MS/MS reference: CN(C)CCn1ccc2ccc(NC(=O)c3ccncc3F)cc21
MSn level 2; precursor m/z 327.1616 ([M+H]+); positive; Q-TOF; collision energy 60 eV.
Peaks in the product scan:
ProductMz:
70.0659, 72.0812, 96.0252, 115.0556, 124.0204, 130.0662, 157.0768, 158.0849
Intensity:
25, 100, 42, 14, 52, 15, 24, 20
label:
C4H8N+, C4H10N+, C5H3FN+, -, C6H3FNO+, -, -, -
